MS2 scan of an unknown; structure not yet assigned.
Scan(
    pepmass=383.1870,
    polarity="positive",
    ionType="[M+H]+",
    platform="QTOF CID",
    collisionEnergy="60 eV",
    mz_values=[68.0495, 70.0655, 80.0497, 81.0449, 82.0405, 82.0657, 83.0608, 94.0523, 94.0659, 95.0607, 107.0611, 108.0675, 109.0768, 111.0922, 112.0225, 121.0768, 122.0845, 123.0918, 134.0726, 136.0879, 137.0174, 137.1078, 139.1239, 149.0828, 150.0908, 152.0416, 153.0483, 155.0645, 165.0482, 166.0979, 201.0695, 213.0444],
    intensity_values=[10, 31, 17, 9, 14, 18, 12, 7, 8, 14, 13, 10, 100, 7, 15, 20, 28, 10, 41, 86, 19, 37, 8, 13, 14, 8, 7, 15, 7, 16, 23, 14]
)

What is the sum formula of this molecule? C16H26N6O3S. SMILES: CCc1nn(C)c(CC)c1S(=O)(=O)NC1CCCn2nc(COC)nc21.
